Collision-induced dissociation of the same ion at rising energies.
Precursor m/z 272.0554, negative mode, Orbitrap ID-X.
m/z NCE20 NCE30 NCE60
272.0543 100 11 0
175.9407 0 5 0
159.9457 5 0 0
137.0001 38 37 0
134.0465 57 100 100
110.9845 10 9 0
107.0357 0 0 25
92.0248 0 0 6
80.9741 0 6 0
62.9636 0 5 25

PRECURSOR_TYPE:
[M-H]-
Empirical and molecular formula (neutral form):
C8H12N5O4P
Chemical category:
Organoheterocyclic compounds > Imidazopyrimidines > Purines and purine derivatives
Structure, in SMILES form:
O=P(O)(O)COCCn1cnc2c(N)ncnc21
Any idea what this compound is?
Adefovir
